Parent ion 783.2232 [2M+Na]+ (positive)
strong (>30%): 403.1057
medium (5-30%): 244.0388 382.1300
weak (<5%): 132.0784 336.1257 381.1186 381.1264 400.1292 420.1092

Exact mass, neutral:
380.1172
Formula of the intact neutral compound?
C21H17FN2O4
Structural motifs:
carboxylic acid; amide; benzene ring; aryl fluoride
Canonical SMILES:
c1cccc2c1CN(C(=O)Cc1coc(-c3ccc(F)cc3)n1)C(C(=O)O)C2
Which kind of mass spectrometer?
Bruker timsTOF Pro 2
Collision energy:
20/40/60 eV combined
Collision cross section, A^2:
261.4
